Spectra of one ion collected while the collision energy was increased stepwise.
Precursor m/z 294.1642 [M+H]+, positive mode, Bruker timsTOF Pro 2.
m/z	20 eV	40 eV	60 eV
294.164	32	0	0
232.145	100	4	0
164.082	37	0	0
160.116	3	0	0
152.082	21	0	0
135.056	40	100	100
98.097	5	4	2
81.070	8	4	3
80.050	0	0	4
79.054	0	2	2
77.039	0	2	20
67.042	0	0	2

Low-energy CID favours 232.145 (C13H18N3O+), whereas high-energy CID favours 135.056 (C7H7N2O+).
Q: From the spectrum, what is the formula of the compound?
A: C15H23N3OS
Q: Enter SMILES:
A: CCSC1CCCCN(C(=O)c2n[nH]c3c2CCC3)C1
